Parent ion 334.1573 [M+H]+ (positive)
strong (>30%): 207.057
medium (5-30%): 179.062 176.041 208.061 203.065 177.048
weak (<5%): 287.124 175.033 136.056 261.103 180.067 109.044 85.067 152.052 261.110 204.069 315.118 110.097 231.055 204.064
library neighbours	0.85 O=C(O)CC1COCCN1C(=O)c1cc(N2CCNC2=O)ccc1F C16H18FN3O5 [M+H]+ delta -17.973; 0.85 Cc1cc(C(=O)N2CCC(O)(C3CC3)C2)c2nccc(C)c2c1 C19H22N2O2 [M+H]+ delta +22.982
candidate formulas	C17H20FN3O3 (+3.5 ppm), C25H19N (-5.2 ppm), C12H20F5N3O2 (+7.4 ppm), C14H21F6NO (-8.1 ppm), C17H23ClF3N (+8.7 ppm); 47 CHNOPSFCl formulas within 10 ppm
formula	C17H20FN3O3
fragments	207.057 C10H8FN2O2+, 179.062 C9H8FN2O+, 177.048 C9H6FN2O+
groups	amide, urea, benzene ring, piperidine, aryl fluoride
smiles	O=C(c1cc(N2CCNC2=O)ccc1F)N1CCC2OCCC2C1
name	1-{3-[(3aS,7aR)-octahydrofuro[3,2-c]pyridine-5-carbonyl]-4-fluorophenyl}imidazolidin-2-one
instrument	Bruker timsTOF Pro 2
collision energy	40 eV
ccs	174.5
